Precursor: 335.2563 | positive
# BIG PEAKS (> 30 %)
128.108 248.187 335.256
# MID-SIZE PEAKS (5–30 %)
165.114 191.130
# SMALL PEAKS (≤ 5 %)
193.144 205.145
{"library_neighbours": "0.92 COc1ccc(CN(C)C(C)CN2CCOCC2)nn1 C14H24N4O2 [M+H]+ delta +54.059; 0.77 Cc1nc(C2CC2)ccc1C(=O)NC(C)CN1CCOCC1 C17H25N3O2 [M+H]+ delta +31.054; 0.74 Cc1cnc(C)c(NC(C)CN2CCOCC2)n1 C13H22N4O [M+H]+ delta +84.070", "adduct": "[M+H]+", "formula": "C17H30N6O", "precursor_ion": "C17H31N6O+", "fragments": "248.187 C13H22N5+; 191.130 C10H15N4+; 165.114 C8H13N4+; 128.108 C7H14NO+", "name": "N,N-dimethyl-4-{4-[1-(morpholin-4-yl)propan-2-yl]piperazin-1-yl}pyrimidin-2-amine", "smiles": "CC(CN1CCOCC1)N1CCN(c2ccnc(N(C)C)n2)CC1", "instrument": "Bruker timsTOF Pro 2", "collision_energy": "20 eV", "ccs": "185.4"}
